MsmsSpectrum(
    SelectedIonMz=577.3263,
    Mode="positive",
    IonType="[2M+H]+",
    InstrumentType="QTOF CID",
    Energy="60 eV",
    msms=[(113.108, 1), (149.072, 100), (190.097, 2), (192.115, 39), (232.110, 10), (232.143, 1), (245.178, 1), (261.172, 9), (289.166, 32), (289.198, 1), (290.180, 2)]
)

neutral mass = 288.1586
formula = C15H20N4O2
fragments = 289.166 C15H21N4O2+; 261.172 C14H21N4O+; 232.110 C12H14N3O2+; 192.115 C10H14N3O+; 149.072 C8H9N2O+
smiles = O=C(c1[nH]nc2c1CCCC2)N1CCN(C2CC2)C(=O)C1
